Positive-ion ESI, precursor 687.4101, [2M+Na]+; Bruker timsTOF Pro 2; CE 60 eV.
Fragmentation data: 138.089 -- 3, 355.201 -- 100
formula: C19H28N2O3
groups: alcohol; urea; benzene ring; pyrrolidine
smiles: CC1CN(C(=O)NCC2(c3ccccc3)CCOCC2)CC1CO
